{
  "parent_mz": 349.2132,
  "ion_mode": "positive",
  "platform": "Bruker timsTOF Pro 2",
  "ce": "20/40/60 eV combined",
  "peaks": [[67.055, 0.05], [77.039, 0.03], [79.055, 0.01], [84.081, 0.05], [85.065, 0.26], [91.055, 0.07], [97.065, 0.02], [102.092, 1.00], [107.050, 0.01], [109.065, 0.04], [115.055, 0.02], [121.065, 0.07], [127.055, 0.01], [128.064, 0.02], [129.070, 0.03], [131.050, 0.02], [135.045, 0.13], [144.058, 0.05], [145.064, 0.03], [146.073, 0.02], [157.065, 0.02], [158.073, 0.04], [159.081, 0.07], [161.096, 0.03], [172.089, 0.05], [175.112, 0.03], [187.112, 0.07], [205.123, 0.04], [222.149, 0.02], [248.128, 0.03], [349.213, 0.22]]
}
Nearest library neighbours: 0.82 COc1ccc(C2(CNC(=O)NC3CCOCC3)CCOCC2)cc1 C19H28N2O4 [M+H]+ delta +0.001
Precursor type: [M+H]+
Formulas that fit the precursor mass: C19H28N2O4 (+2.9 ppm), C9H26F2N8O4 (+4.1 ppm), C19H28F4O (-4.9 ppm), C9H27ClF2N10 (-5.0 ppm), C16H32N2O4S (-6.8 ppm); 31 CHNOPSFCl formulas within 10 ppm
Determine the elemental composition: C19H28N2O4
Annotate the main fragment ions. 187.112 C13H15O+, 121.065 C8H9O+, 102.092 C5H12NO+, 91.055 C7H7+, 85.065 C5H9O+
What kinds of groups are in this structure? methoxy; urea; benzene ring
Tentative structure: C(=O)(NCC1CCCO1)NCC1(c2ccccc2OC)CCOCC1
Best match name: 1-{[4-(2-methoxyphenyl)oxan-4-yl]methyl}-3-[(oxolan-2-yl)methyl]urea
